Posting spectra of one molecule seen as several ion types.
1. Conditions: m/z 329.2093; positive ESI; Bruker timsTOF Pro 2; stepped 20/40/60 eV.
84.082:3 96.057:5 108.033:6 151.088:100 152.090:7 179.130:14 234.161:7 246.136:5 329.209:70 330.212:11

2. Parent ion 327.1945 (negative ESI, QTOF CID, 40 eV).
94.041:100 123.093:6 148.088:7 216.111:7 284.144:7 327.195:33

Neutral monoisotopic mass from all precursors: 328.2020 from 329.2093 as [M+H]+, 328.2018 from 327.1945 as [M-H]-.
1. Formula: C17H24N6O
2. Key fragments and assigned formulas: from the [M+H]+ precursor, 234.161 C13H20N3O+, 179.130 C9H15N4+, 151.088 C8H11N2O+, 96.057 C4H6N3+
3. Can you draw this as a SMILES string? CC(C)Cc1cc(C(=O)N2CCC(Nc3cccnn3)CC2)[nH]n1
